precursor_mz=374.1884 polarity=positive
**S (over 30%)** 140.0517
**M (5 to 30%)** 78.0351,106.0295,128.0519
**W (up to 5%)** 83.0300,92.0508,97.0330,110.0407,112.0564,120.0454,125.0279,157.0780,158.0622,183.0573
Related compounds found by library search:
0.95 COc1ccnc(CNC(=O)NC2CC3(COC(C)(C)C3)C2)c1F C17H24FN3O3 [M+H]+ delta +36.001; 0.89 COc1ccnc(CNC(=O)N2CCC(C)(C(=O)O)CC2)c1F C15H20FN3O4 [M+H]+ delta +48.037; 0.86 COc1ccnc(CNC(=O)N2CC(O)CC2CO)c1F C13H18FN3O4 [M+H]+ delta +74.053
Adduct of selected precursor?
[M+H]+
What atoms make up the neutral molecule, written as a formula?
C20H24FN3O3
Note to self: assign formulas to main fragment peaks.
157.0780 C7H10FN2O+, 140.0517 C7H7FNO+, 128.0519 C6H7FNO+
Substructure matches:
methoxy; urea; benzene ring; pyridine; aryl fluoride
Annotated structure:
COc1ccnc(CNC(=O)NC2CC(Oc3ccccc3)C2(C)C)c1F
MS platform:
Bruker timsTOF Pro 2
Collision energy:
60 eV
Collision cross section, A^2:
197.7
